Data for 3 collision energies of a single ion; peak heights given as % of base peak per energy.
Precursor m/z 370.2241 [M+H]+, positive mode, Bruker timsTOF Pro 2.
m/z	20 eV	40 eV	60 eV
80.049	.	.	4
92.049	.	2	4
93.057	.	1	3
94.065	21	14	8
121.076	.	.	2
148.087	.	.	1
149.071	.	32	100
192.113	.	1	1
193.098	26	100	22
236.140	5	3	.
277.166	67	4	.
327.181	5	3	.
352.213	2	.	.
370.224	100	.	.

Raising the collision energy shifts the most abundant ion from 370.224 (C20H28N5O2+) to 149.071 (C8H9N2O+).
Annotated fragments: 277.166 C14H21N4O2+; 193.098 C10H13N2O2+; 149.071 C8H9N2O+; 94.065 C6H8N+
From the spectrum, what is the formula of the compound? C20H27N5O2
What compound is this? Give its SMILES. CC1Cc2c(C(=O)N3CCN(Cc4cccnc4)CC3)nn(C)c2C(C)O1
